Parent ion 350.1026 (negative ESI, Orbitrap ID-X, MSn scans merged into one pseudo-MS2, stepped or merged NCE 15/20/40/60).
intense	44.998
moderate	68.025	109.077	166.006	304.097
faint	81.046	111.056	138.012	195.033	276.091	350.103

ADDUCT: [M+HCOO]-
CANDIDATE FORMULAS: C14H16ClN5O (+0.2 ppm), C9H21FNO7P (+1.4 ppm), C11H16F5NO3 (-2.1 ppm), C11H17ClFN5O2 (-3.6 ppm); 23 CHNOPSFCl formulas within 5 ppm
FORMULA: C14H16ClN5O
FRAGMENTS: 304.097 C14H15ClN5O-; 166.006 C8H5ClNO-; 138.012 C7H5ClN-; 109.077 C6H9N2-; 68.025 C2H2N3-
GROUPS: urea; benzene ring; aryl chloride
SMILES: O=C(NCc1ccc(Cl)cc1)N1CC(Cn2ccnn2)C1
